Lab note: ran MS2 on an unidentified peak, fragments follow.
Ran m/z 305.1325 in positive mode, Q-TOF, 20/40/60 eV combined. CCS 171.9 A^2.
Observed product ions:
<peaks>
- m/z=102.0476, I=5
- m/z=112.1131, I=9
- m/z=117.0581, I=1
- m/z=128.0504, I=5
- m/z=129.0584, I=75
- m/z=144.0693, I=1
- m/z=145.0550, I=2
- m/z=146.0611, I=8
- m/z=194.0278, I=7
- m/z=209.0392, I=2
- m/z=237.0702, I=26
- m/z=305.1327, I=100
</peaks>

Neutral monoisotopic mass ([M+H]+): 305.1325 - 1.0073 = 304.1252 Da
Accurate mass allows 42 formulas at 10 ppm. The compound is C16H20N2O2S (+2.2 ppm, 8 rings plus double bonds).
Taking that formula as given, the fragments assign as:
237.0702 C11H13N2O2S+, loss of C5H8
194.0278 C9H8NO2S+, loss of C7H13N
129.0584 C9H7N+, loss of C7H14NO2S
128.0504 C9H6N+, loss of C7H15NO2S
112.1131 C7H14N+, loss of C9H7NO2S
Substructure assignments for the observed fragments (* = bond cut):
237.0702 *N(CC)S(=O)(=O)c1cccc2ncccc12
194.0278 *S(=O)(=O)c1cccc2ncccc12
129.0584 *c1cccc2ncccc12
128.0504 *c1cccc2ncccc12
The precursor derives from N-cyclopentyl-N-ethylquinoline-5-sulfonamide (C16H20N2O2S), SMILES CCN(C1CCCC1)S(=O)(=O)c1cccc2ncccc12.
